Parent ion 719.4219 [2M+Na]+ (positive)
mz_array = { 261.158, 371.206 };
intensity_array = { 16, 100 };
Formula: C18H28N4O3
Fragments: 371.206 C18H28N4NaO3+, 261.158 C13H22N2NaO2+
Smiles: CN1CCN(C(=O)CC2(O)CCCCC2)CC1c1nc(C2CC2)no1
Instrument: Bruker timsTOF Pro 2
Collision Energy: 40 eV
Ccs: 257.6
